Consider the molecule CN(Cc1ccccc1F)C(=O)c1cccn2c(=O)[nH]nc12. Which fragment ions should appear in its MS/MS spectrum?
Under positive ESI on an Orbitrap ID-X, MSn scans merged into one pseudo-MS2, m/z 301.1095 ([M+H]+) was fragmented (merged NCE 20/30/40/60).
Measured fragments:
[57.0135,0.21] | [59.0291,0.07] | [63.0229,0.09] | [83.0291,0.40] | [89.0385,0.04] "C7H5+" | [109.0448,1.00] "C7H6F+" | [205.0720,0.03] "C9H9N4O2+" | [301.1096,0.14] "C15H14FN4O2+"
